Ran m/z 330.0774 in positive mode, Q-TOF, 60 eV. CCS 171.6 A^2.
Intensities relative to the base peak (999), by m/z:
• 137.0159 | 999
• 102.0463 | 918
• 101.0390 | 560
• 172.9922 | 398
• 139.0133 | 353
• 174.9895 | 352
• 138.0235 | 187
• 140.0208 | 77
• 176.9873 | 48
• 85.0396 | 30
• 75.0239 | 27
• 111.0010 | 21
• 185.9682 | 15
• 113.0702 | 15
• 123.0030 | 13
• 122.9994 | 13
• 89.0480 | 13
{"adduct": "[M+H]+", "formula": "C14H17Cl2N3O2", "smiles": "N(C(=O)C(C)c1ccc(Cl)c(Cl)c1)C1CCN(C(N)=O)C1", "name": "3-[2-(3,4-dichlorophenyl)propanamido]pyrrolidine-1-carboxamide"}
